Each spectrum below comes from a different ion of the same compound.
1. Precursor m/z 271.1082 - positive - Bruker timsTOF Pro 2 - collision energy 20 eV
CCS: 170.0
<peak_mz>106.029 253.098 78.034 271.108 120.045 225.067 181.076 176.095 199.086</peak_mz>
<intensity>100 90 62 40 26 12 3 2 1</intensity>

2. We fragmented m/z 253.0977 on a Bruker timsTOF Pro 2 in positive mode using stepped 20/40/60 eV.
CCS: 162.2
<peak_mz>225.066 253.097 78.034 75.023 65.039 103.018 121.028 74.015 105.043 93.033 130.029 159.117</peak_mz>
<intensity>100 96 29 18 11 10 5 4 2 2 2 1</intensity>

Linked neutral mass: 270.1009 from 271.1082 as [M+H]+; 270.1010 from 253.0977 as [M+H-H2O]+
FORMULA	C15H14N2O3
FRAGMENTS	from the [M+H]+ precursor, 253.098 C15H13N2O2+; 225.067 C13H9N2O2+; 120.045 C7H6NO+; 106.029 C6H4NO+; 78.034 C5H4N+
SMILES	c1cccnc1C(=O)Nc1ccc(C(=O)OCC)cc1
NAME	ethyl 4-(pyridine-2-amido)benzoate
